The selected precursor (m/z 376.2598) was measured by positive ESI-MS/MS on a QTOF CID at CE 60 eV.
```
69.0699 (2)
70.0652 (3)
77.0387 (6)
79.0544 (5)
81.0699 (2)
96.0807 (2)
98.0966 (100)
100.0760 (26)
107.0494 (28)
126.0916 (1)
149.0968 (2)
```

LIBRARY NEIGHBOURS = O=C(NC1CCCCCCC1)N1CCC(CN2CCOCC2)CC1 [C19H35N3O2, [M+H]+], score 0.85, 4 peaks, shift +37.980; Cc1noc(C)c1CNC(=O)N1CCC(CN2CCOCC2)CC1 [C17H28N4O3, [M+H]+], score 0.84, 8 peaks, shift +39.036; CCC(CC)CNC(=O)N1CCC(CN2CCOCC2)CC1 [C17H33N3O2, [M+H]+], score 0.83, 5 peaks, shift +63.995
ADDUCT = [M+H]+
FORMULA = C21H33N3O3
FRAGMENTS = 107.0494 C7H7O+; 100.0760 C5H10NO+; 98.0966 C6H12N+; 79.0544 C6H7+; 77.0387 C6H5+
DIAGNOSTIC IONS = 100.0760 = methylene-morpholinium, 77.0387 = phenyl
SMILES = CC(C)Oc1cccc(CNC(=O)N2CCC(CN3CCOCC3)CC2)c1
